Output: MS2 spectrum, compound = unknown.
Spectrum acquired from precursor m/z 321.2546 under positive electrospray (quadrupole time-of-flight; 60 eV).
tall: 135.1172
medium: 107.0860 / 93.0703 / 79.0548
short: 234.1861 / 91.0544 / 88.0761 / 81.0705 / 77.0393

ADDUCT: [M+H]+
FORMULA: C19H32N2O2
SMILES: CC(C)(CNC(=O)C12CC3CC(CC(C3)C1)C2)N1CCOCC1
